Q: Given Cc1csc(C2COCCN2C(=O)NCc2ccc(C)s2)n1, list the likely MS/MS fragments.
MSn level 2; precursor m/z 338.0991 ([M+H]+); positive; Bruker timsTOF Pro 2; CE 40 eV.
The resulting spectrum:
mz,intensity,formula
77.0389,4,
78.0464,3,
86.0603,17,C4H8NO+
100.0218,69,C4H6NS+
111.0267,100,C6H7S+
113.0223,5,
142.0328,6,C6H8NOS+
185.0751,2,C8H13N2OS+
211.0541,5,C9H11N2O2S+
